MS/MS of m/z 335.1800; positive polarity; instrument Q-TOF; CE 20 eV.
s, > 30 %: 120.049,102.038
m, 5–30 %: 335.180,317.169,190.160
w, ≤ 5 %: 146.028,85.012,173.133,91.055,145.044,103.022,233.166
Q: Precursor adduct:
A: [M+H]+
Q: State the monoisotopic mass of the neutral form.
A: 334.1715
Q: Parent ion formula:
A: C18H27N2O2S+
Q: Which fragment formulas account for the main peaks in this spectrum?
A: 317.169 C18H25N2OS+; 120.049 C4H10NOS+; 102.038 C4H8NS+
Q: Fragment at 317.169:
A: C18H25N2OS+
Q: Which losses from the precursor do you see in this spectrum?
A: H2O (water) to 317.169
Q: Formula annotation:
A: C18H26N2O2S
Q: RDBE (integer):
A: 7
Q: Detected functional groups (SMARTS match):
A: urea; benzene ring
Q: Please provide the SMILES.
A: O=C(NCC1(Cc2ccccc2)CCCC1)NC1CCS(=O)C1
